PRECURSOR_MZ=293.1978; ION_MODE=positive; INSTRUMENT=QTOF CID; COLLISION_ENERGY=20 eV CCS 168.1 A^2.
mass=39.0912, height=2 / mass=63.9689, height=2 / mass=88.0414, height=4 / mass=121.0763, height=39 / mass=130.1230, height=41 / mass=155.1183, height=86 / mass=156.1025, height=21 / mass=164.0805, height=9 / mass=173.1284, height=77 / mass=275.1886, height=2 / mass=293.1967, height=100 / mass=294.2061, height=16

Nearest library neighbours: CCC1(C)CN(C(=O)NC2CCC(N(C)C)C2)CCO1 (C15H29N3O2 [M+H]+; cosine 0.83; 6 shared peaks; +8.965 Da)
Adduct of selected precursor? [M+H]+
Q: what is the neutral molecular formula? C15H24N4O2
Product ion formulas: 173.1284 C8H17N2O2+, 164.0805 C8H10N3O+, 156.1025 C8H14NO2+, 155.1183 C8H15N2O+, 130.1230 C7H16NO+, 121.0763 C7H9N2+
Report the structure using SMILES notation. C1(NC(=O)N(C)CC2CCCC2O)CCCc2cn[nH]c21
